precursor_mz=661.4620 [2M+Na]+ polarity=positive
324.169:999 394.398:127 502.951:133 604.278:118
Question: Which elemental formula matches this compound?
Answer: C17H29N5O
Question: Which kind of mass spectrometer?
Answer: Bruker timsTOF Pro 2
Question: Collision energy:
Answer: 20/40/60 eV combined
Question: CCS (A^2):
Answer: 244.5
